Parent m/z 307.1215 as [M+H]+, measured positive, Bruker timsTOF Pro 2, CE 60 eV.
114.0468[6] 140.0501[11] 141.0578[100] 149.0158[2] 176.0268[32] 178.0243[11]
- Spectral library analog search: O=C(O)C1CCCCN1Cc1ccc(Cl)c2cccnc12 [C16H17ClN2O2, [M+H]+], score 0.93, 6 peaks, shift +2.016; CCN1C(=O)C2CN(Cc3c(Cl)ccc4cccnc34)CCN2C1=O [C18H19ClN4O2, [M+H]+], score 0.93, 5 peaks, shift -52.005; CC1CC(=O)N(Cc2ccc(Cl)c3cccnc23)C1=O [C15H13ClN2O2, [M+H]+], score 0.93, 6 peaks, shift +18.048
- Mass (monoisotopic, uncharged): 306.1135
- Identify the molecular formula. C16H19ClN2O2
- SMILES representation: OCC1CC(OC)CN1Cc1cc(Cl)cc2cccnc12
